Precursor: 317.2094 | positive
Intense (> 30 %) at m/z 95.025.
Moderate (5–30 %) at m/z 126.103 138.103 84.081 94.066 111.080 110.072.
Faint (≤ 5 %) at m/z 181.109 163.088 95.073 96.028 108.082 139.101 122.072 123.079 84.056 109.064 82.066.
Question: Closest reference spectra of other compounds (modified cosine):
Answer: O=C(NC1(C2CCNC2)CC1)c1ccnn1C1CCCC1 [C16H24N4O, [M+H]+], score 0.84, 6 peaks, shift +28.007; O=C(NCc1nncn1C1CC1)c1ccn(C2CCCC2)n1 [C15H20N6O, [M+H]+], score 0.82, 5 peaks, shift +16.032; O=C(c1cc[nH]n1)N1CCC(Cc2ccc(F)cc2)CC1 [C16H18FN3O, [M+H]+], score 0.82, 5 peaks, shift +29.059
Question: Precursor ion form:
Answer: [M+H]+
Question: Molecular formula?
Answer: C16H24N6O
Question: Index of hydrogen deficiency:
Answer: 8
Question: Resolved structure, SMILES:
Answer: CC(C)c1nnc(CNC(=O)c2ccn(C3CCCC3)n2)n1C
Question: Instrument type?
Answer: Bruker timsTOF Pro 2
Question: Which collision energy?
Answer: 60 eV
Question: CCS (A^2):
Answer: 184.9
